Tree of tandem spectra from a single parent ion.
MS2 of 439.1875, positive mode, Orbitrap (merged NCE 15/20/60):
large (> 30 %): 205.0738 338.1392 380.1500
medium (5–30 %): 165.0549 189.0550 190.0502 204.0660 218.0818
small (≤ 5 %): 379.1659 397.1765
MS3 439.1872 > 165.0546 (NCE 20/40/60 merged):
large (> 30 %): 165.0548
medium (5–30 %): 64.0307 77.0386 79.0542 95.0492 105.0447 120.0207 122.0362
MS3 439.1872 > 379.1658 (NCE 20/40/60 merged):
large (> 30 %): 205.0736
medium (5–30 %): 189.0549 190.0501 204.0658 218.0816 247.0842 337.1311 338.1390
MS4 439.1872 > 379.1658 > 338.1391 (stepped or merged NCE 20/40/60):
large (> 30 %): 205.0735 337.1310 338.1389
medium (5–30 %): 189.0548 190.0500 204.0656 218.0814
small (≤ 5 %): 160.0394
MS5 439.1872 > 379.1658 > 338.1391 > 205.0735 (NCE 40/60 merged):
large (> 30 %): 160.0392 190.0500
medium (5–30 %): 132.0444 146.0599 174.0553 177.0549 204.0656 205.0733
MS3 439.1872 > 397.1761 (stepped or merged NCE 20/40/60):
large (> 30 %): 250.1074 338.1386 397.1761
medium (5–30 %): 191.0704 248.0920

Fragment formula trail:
C24H27N2O6+ -(C15H18N2O3)-> C9H9O3+
C24H27N2O6+ -(C2H4O2)-> C22H23N2O4+ -(C2H3N)-> C20H20NO4+ -(C9H9O)-> C11H11NO3+
C24H27N2O6+ -(C2H2O)-> C22H25N2O5+
Question: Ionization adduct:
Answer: [M+H]+
Question: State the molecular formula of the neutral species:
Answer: C24H26N2O6
Question: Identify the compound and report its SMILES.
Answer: COc1cc(CC(=CNC(C)=O)N(CC(=O)Cc2ccccc2)C(C)=O)cc2c1OCO2
Question: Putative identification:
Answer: Brasiliamide A
